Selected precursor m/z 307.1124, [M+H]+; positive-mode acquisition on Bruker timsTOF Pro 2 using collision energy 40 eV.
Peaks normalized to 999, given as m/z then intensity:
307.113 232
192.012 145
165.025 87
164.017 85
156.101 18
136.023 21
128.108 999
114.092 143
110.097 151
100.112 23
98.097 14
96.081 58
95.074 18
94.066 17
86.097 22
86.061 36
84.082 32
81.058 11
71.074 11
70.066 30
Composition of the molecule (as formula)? C15H18N2O3S
Proposed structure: CC1CN(C(=O)Cn2ccc(=O)c3sccc32)CC(C)O1
